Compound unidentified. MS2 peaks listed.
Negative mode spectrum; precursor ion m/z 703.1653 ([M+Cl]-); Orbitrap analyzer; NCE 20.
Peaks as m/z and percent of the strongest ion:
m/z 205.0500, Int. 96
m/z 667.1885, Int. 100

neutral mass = 668.1952
precursor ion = C30H36ClO17-
fragments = 667.1885 C30H35O17-, 205.0500 C11H9O4-
formula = C30H36O17
class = Cinnamic acids and derivatives
np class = Shikimates and Phenylpropanoids; Phenylpropanoids (C6-C3); Cinnamic acids and derivatives
groups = ester, phenol, alcohol, methoxy, glycoside, benzene ring
smiles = COc1cc(C=CC(=O)OC2C(O)C(CO)OC2(CO)OC2OC(COC(=O)c3ccc(O)cc3)C(O)C(O)C2O)cc(OC)c1O
name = Tenuifoliside B
